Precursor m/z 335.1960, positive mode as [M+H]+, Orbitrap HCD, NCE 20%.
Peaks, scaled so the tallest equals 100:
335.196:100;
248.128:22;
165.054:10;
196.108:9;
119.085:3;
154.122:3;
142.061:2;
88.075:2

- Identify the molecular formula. C18H26N2O4
- Any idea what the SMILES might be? COc1cc(OC)cc(C(=O)NCC2(N3CCOCC3)CCC2)c1
